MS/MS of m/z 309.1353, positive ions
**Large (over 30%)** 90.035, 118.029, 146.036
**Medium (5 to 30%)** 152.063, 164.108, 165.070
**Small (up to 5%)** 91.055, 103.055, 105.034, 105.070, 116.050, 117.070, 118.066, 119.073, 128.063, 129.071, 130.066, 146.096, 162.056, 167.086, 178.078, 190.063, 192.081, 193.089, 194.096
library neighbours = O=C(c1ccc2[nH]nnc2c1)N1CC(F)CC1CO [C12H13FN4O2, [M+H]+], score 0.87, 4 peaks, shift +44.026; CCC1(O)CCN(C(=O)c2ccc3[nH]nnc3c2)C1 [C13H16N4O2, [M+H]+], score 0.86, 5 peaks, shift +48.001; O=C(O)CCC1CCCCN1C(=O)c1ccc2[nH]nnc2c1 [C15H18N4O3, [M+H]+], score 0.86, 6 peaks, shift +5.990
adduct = [M+H]+
neutral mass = 308.1273
candidate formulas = C12H19F3N4S (-0.7 ppm), C10H21F4N2O2P (+1.1 ppm), C17H16N4O2 (+2.3 ppm), C13H22ClFN2O3 (-7.4 ppm), C14H26ClO3P (-9.0 ppm); 36 CHNOPSFCl formulas within 10 ppm
formula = C17H16N4O2
fragments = 164.108 C10H14NO+; 146.036 C7H4N3O+; 91.055 C7H7+
diagnostic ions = 91.055 = benzyl/tropylium
smiles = O=C(c1ccc2[nH]nnc2c1)N1CCOC(c2ccccc2)C1
instrument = Bruker timsTOF Pro 2
collision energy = 40 eV
ccs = 176.5
